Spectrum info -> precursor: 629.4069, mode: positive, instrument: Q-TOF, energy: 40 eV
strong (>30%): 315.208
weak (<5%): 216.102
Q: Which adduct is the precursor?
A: [2M+H]+
Q: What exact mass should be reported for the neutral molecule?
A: 314.1994
Q: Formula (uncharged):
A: C19H26N2O2
Q: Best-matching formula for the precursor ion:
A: C38H53N4O4+
Q: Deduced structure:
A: Cc1cc(C(=O)N2CCCC(C)C2)ccc1NC(=O)C1CCC1
Q: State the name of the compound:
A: N-[2-methyl-4-(3-methylpiperidine-1-carbonyl)phenyl]cyclobutanecarboxamide
